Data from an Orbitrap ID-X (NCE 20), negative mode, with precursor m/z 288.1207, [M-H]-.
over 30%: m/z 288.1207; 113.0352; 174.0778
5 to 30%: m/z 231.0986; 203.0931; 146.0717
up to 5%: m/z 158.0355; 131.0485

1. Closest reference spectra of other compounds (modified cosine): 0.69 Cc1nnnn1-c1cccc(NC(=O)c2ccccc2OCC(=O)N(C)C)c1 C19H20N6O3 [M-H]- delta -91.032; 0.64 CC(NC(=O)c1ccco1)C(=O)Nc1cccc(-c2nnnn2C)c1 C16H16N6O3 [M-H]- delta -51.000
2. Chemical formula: C12H15N7O2
3. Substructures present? amide, primary amine, benzene ring
4. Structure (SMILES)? Cn1nnnc1-c1cccc(NC(=O)CNC(=O)CN)c1
